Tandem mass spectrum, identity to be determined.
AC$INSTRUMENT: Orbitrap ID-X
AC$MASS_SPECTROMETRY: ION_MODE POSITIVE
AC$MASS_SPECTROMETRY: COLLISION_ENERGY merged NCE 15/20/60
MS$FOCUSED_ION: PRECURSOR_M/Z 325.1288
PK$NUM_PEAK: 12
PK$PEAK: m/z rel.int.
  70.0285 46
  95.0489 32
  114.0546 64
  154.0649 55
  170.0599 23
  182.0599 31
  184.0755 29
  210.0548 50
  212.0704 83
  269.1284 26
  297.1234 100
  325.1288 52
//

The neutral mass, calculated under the [M+H]+ assumption, is 325.1288 - 1.0073 = 324.1215 Da.
With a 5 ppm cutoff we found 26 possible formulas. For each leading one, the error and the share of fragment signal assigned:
C17H16N4O3 -2.2 ppm, 100%
C9H18ClFN8O2 -3.1 ppm, 100%
C10H22ClN6O2P -4.7 ppm, 91%
Tie-break: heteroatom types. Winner C17H16N4O3 (-2.2 ppm, RDBE 12); runner-up C9H18ClFN8O2 needs more element kinds.
Formulas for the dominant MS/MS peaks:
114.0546 C5H8NO2+, loss of C12H9N3O
70.0285 C3H4NO+, loss of C14H13N3O2
Bond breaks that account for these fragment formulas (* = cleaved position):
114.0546 *C(=O)N1CCOCC1
Pretty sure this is O=C(c1nnn(-c2ccccc2)c1-c1ccco1)N1CCOCC1 - formula checks out as C17H16N4O3.
